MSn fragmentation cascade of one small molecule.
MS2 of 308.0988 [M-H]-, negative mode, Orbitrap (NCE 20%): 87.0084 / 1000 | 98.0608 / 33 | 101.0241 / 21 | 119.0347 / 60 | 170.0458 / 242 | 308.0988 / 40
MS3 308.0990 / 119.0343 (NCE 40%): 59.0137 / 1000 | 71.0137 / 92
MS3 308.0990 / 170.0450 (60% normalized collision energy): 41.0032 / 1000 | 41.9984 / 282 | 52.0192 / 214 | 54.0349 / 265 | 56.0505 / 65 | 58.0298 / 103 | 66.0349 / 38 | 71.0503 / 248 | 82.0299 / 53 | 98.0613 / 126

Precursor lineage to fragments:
C11H18NO9-, minus C7H11NO5 gives C4H7O4-
C11H18NO9-, minus C4H10O5 gives C7H8NO4-
Neutral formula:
C11H19NO9
Structural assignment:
CC(=O)NC1C(O)CC(O)(C(=O)O)OC1C(O)C(O)CO
Proposed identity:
N-acetylneuraminic acid
